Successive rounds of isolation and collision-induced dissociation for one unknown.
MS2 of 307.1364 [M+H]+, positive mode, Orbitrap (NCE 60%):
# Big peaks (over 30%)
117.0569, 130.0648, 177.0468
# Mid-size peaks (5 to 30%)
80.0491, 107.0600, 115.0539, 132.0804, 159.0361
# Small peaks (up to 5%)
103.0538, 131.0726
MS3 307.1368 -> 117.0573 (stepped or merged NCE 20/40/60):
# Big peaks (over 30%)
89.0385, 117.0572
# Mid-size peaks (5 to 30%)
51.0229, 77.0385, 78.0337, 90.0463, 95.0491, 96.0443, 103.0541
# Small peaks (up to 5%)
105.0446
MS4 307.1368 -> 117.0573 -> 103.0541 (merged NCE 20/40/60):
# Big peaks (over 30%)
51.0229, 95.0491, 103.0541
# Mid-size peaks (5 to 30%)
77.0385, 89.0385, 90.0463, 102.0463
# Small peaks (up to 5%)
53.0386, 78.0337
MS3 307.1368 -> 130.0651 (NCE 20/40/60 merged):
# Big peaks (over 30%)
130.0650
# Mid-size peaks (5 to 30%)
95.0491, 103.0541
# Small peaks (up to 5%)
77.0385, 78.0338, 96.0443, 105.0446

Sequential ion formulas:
C15H17F2N4O+ -(C6H9F2N3O)-> C9H8N+
FORMULA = C15H16F2N4O
SMILES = Cn1nc(C(=O)NC(c2cccnc2)C2CC2)cc1C(F)F
